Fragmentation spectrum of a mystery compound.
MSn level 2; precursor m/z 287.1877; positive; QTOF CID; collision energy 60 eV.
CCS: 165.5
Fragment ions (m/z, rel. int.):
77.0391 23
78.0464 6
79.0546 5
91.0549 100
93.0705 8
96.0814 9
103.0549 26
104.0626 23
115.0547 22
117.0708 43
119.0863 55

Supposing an [M+H]+ ion, M works out to 287.1877 - 1.0073 = 286.1804 Da.
Against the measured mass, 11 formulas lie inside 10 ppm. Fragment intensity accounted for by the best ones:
C13H23FN4O2 -0.3 ppm, 72%
C14H27N2O2P -2.1 ppm, 72%
C16H22N4O +3.7 ppm, 100%
C13H26N4OS -8.1 ppm, 72%
C9H19FN10 +9.1 ppm, 93%
C16H22N4O was retained as the molecular formula: +3.7 ppm, RDBE 8, best fragment agreement.
Fragment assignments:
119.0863 C9H11+, loss of C7H12N4O
117.0708 C9H9+, loss of C7H14N4O
115.0547 C9H7+, loss of C7H16N4O
104.0626 C8H8+, loss of C8H15N4O
103.0549 C8H7+, loss of C8H16N4O
96.0814 C6H10N+, loss of C10H13N3O
93.0705 C7H9+, loss of C9H14N4O
91.0549 C7H7+, loss of C9H16N4O; benzyl/tropylium
77.0391 C6H5+, loss of C10H18N4O; phenyl
Output: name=1-[2-(4-methylphenyl)ethyl]-3-[(1H-1,2,3-triazol-1-yl)methyl]pyrrolidin-3-ol; formula=C16H22N4O; smiles=Cc1ccc(CCN2CCC(O)(Cn3ccnn3)C2)cc1
